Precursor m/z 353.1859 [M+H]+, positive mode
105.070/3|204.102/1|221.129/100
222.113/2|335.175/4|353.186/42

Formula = C21H24N2O3
Fragments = 335.175 C21H23N2O2+, 221.129 C12H17N2O2+
Neutral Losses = H2O (water) to 335.175
Groups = amide, lactam, methoxy, benzene ring
Smiles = COc1ccc(N2CC(CNC(=O)CCc3ccccc3)CC2=O)cc1
Instrument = Orbitrap ID-X
Collision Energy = 20% (normalized)
